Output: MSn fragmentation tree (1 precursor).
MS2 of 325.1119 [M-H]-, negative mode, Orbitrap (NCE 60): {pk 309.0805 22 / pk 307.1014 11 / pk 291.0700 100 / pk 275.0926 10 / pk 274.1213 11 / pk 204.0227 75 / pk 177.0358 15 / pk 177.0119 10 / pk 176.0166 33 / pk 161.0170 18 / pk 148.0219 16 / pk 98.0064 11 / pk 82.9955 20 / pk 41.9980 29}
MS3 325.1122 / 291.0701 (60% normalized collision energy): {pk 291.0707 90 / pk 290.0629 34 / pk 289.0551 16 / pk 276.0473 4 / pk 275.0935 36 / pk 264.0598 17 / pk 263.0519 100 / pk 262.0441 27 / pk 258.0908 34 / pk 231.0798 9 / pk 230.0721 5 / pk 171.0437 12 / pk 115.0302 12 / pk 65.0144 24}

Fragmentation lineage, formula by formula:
C17H17N4OS-, minus CH6O gives C16H11N4S-
Suggest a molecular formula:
C17H18N4OS
Propose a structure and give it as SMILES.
Cc1sc(-c2ccn[nH]2)cc1NC(=O)c1cccc(N(C)C)c1
What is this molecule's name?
3-(DIMETHYLAMINO)-N-[2-METHYL-5-(1H-PYRAZOL-5-YL)THIOPHEN-3-YL]BENZAMIDE
